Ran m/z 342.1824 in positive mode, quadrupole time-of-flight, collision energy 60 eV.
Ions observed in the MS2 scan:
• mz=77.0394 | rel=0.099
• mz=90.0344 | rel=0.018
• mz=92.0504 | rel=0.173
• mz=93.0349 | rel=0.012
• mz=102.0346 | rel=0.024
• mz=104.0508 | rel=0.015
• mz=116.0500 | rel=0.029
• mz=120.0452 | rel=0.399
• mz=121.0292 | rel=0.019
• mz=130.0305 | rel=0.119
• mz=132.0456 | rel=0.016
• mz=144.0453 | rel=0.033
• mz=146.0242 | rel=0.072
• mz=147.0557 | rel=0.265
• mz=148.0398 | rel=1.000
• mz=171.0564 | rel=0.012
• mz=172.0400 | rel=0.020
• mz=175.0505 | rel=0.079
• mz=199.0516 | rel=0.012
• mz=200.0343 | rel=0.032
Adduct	[M+H]+
Formula	C19H23N3O3
Smiles	O=C1NC(CC(=O)N(C2CCC2)C2CCC2)C(=O)Nc2ccccc21
